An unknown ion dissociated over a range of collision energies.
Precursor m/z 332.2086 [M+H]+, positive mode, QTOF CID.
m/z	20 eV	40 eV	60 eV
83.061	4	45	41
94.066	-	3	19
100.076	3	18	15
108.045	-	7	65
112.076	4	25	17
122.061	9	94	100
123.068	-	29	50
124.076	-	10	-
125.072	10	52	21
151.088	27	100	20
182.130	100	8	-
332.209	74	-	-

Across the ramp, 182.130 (C9H16N3O+) is the base peak at the low end and 122.061 (C7H8NO+) at the high end.
Question: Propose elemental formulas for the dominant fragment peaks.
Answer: 182.130 C9H16N3O+, 151.088 C8H11N2O+, 125.072 C6H9N2O+, 122.061 C7H8NO+, 112.076 C6H10NO+, 108.045 C6H6NO+, 100.076 C5H10NO+, 94.066 C6H8N+
Question: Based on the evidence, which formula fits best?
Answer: C17H25N5O2
Question: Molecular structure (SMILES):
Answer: COc1ccc(CNCC2OCCN(C)C2c2cncn2C)cn1
